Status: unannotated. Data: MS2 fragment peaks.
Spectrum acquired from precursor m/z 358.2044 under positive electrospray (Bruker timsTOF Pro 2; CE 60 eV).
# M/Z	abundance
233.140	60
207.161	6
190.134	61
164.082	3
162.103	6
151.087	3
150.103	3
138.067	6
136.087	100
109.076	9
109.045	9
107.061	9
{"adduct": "[M+H]+", "neutral_mass": "357.1965", "precursor_ion": "C19H25FN5O+", "fragments": "233.140 C12H17N4O+, 190.134 C11H16N3+, 136.087 C7H10N3+", "formula": "C19H24FN5O", "rdbe": "10", "smiles": "Cc1cc(N2CCC(NC(=O)NCc3ccc(F)cc3)CC2)nc(C)n1"}
